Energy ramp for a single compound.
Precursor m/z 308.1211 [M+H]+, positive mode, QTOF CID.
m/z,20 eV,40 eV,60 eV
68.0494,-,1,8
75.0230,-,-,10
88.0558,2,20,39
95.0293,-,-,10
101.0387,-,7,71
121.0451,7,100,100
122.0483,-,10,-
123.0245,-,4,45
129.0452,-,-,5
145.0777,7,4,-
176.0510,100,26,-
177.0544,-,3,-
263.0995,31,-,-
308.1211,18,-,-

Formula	C15H15F2N3O2
Smiles	NC(=O)C1CC(F)CN1Cc1ncc(-c2ccccc2F)o1
